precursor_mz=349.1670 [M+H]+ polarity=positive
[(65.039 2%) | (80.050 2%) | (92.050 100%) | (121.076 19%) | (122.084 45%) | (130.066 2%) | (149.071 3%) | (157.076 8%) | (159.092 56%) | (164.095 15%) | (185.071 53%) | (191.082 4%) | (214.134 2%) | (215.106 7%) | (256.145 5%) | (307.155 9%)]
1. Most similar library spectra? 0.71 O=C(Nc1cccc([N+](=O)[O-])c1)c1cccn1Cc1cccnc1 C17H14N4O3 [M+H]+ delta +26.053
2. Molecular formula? C20H20N4O2
3. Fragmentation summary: 307.155 C18H19N4O+, 185.071 C11H9N2O+, 164.095 C9H12N2O+, 159.092 C10H11N2+, 157.076 C10H9N2+, 122.084 C7H10N2+, 121.076 C7H9N2+, 92.050 C6H6N+
4. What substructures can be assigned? amide, benzene ring, pyridine
5. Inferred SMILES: CC(=O)N(C)c1ccc(NC(=O)c2cccn2Cc2cccnc2)cc1
6. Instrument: Bruker timsTOF Pro 2
7. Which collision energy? 40 eV
8. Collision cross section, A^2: 173.7
